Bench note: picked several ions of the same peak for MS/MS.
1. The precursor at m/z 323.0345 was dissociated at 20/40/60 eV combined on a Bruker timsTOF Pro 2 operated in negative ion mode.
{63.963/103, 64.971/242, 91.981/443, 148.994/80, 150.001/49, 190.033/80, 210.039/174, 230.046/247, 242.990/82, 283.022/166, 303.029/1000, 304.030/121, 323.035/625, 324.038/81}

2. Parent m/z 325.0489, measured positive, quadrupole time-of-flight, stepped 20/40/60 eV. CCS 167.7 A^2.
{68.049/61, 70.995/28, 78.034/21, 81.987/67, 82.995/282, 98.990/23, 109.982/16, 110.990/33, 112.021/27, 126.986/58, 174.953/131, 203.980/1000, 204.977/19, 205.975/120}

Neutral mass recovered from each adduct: 324.0418 from 323.0345 as [M-H]-; 324.0416 from 325.0489 as [M+H]+.
formula: C11H14F2N2O3S2
fragments: from the [M-H]- precursor, 303.029 C11H12FN2O3S2-; 230.046 C10H10F2NOS-; 210.039 C10H9FNOS-; 91.981 CH2NO2S-; 64.971 HO2S-
smiles: CNS(=O)(=O)c1csc(C(=O)N(CC(F)F)C2CC2)c1
name: N-cyclopropyl-N-(2,2-difluoroethyl)-4-(methylsulfamoyl)thiophene-2-carboxamide
